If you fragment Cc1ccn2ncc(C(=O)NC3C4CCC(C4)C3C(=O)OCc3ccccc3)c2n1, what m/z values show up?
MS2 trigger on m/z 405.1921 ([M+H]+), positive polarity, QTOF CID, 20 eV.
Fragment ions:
over 30%: 297.136 [C16H17N4O2+] | 5 to 30%: 159.067 [C8H7N4+] 160.051 [C8H6N3O+] 224.119 405.193 [C23H25N4O3+] | up to 5%: 91.055 [C7H7+] 121.065 [C8H9O+]
